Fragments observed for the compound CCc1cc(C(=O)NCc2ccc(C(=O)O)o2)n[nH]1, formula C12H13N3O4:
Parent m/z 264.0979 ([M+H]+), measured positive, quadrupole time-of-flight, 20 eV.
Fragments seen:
**Large, >30%** 125.024
**Medium, 5-30%** 123.056	246.088
**Small, <5%** 97.029	247.072
